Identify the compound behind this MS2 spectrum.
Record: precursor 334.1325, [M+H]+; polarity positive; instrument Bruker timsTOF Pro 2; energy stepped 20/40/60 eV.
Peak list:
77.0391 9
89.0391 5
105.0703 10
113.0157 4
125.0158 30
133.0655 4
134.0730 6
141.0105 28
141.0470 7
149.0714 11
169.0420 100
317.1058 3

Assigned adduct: [M+H]+. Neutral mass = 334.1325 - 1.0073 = 333.1252 Da.
Accurate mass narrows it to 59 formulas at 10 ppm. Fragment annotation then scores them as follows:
C10H20ClN9S +0.4 ppm, 100%
C12H17F2N5O4 +1.1 ppm, 100%
C17H20ClN3O2 +2.5 ppm, 100%
C12H21Cl2N7 +5.0 ppm, 100%
Fragment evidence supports C17H20ClN3O2 and C12H21Cl2N7 equally; accepted formula C17H20ClN3O2 at +2.5 ppm with RDBE 9.
Product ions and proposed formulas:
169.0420 C9H10ClO+, loss of C8H11N3O
149.0714 C8H9N2O+, loss of C9H12ClNO
141.0470 C8H10Cl+, loss of C9H11N3O2
141.0105 C7H6ClO+, loss of C10H15N3O
125.0158 C7H6Cl+, loss of C10H15N3O2; chlorobenzyl
105.0703 C8H9+, loss of C9H12ClN3O2
77.0391 C6H5+, loss of C11H16ClN3O2; phenyl
Fragmentation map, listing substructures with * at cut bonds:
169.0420 *Cc1ccc(Cl)cc1OCC
149.0714 *C(=O)c1cc(C2CC2)n(C)n1
125.0158 *Cc1ccc(Cl)cc1*
Match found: C17H20ClN3O2 / CCOc1cc(Cl)ccc1CNC(=O)c1cc(C2CC2)n(C)n1
